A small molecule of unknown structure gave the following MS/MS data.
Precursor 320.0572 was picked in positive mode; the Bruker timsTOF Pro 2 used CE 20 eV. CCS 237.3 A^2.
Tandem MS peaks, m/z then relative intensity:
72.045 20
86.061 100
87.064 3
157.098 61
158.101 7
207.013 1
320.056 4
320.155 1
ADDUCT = [M+H]+
FORMULA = C12H15Cl2N3O3
SMILES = O=C(NCCOc1ncc(Cl)cc1Cl)C1COCCN1
